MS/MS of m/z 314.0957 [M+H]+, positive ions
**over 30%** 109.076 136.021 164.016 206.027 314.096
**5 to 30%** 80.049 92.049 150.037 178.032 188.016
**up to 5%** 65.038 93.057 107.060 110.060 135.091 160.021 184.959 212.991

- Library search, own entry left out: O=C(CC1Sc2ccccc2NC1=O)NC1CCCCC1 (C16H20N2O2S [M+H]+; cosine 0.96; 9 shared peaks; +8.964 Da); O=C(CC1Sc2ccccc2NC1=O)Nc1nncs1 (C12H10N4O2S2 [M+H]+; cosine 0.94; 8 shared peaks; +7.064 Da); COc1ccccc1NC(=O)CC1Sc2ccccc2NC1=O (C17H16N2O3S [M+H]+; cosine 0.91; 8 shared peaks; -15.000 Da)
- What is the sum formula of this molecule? C16H15N3O2S
- Note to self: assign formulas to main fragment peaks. 206.027 C10H8NO2S+; 164.016 C8H6NOS+; 109.076 C6H9N2+
- SMILES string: O=C(CC1Sc2ccccc2NC1=O)NCc1cccnc1
- Instrument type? Orbitrap ID-X
- Collision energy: merged NCE 20/30/60
